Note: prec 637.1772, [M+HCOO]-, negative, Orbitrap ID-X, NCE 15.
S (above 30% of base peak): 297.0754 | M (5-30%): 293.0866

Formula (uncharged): C28H32O14. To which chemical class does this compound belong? Isoflavonoids / Isoflavonoid O-glycosides. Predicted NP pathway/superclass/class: Shikimates and Phenylpropanoids; Isoflavonoids. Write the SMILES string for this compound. COc1ccc(-c2coc3c(OC)c(OC4OC(COC5OCC(O)(CO)C5O)C(O)C(O)C4O)ccc3c2=O)cc1. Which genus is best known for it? Glycosmis.
